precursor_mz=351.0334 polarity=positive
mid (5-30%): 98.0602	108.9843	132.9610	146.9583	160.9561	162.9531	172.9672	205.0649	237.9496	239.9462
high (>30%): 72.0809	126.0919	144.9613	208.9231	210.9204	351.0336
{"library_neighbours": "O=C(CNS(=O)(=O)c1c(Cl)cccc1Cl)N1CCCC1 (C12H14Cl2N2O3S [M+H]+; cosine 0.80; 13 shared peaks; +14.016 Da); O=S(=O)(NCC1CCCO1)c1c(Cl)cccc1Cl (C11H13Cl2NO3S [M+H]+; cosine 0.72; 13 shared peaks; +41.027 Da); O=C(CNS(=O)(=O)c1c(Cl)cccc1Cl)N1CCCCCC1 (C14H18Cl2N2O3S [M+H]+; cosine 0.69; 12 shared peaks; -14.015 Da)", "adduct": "[M+H]+", "formula": "C13H16Cl2N2O3S", "groups": "amide; sulfonamide; benzene ring; pyrrolidine; aryl chloride", "smiles": "O=C(CCNS(=O)(=O)c1c(Cl)cccc1Cl)N1CCCC1", "instrument": "Bruker timsTOF Pro 2", "collision_energy": "20/40/60 eV combined", "ccs": "172.8"}
